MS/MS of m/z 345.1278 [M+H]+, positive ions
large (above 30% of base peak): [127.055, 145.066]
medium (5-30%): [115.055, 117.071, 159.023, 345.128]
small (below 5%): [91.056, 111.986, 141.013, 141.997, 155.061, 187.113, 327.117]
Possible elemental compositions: C23H17FO2 (-2.1 ppm), C18H20N2O3S (+3.1 ppm), C12H25ClN2O5S (+9.5 ppm); 79 CHNOPSFCl formulas within 10 ppm. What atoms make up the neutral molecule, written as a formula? C18H20N2O3S. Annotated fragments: 145.066 C10H9O+; 141.013 C5H5N2OS+; 127.055 C10H7+; 117.071 C9H9+; 115.055 C9H7+. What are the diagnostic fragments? 91.056 = benzyl/tropylium. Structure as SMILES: O=C(NCc1nc(C(=O)O)cs1)C1CC1c1ccc(C(C)C)cc1. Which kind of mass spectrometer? Bruker timsTOF Pro 2. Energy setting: stepped 20/40/60 eV. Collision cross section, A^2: 194.5.
